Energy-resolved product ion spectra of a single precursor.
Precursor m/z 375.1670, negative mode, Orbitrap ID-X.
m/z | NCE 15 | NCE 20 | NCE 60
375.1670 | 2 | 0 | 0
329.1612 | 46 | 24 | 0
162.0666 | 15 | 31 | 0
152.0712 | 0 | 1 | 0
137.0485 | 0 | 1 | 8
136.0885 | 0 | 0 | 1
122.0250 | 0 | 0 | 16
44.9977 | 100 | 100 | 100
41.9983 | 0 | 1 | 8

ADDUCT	[M+HCOO]-
FORMULA	C17H22N4O3
SMILES	CCOc1ccc(NC(=O)NC2CCc3[nH]ncc3C2)cc1OC
